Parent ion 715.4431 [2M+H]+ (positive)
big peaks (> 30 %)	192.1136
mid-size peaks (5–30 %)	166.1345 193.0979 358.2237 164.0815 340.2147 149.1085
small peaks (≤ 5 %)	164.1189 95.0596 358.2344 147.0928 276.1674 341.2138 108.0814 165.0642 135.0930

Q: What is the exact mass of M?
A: 357.2165
Q: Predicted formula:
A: C19H27N5O2
Q: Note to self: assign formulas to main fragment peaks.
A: 358.2237 C19H28N5O2+, 340.2147 C19H26N5O+, 193.0979 C10H13N2O2+, 192.1136 C10H14N3O+, 166.1345 C9H16N3+, 164.1189 C9H14N3+, 164.0815 C8H10N3O+, 149.1085 C9H13N2+
Q: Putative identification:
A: 1-[(2R,3R)-2-(1-methyl-1H-pyrazol-4-yl)oxane-3-carbonyl]-4-(1-methyl-1H-pyrazol-5-yl)piperidine
Q: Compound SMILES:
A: Cn1cc(C2OCCCC2C(=O)N2CCC(c3ccnn3C)CC2)cn1
Q: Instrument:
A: Bruker timsTOF Pro 2
Q: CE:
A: 60 eV
Q: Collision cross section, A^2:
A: 253.1
